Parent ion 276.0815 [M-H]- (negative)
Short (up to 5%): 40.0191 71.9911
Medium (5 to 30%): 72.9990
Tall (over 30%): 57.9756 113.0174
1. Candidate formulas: C13H15N3O2S (+1.0 ppm), C8H18F2NO5P (-1.0 ppm), C8H10F3N7O (-4.0 ppm), C10H13F6NO (-4.9 ppm), C11H20NO3PS (-5.0 ppm); 17 CHNOPSFCl formulas within 5 ppm
2. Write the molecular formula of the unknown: C13H15N3O2S
3. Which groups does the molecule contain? carboxylic acid; tertiary amine; benzene ring
4. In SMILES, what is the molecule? Cc1nnc(CN(C)C(C(=O)O)c2ccccc2)s1
5. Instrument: Orbitrap ID-X, MSn scans merged into one pseudo-MS2
6. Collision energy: NCE 15/20/40/60 merged
